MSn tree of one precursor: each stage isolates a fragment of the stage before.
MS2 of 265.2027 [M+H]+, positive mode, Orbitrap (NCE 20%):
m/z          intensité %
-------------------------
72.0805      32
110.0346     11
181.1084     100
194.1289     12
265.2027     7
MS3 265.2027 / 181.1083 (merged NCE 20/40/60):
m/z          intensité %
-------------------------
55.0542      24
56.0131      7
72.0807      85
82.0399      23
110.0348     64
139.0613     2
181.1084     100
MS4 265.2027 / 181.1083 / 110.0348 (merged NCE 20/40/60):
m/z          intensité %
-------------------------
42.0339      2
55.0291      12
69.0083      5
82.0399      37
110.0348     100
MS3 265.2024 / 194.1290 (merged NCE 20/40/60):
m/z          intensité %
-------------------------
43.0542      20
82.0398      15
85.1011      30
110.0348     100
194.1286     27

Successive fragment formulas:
C14H25N4O+, minus C6H12 gives C8H13N4O+, minus C4H9N gives C4H4N3O+
C14H25N4O+, minus C4H9N gives C10H16N3O+
Provide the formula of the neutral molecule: C14H24N4O. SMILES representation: CC(C)CC(C)n1nccc1NC(=O)N1CC(C)C1.
